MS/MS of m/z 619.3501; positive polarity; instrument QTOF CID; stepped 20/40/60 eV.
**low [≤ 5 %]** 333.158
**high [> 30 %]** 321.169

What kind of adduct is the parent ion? [2M+Na]+
What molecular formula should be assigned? C17H22N4O
Precursor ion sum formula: C34H44N8NaO2+
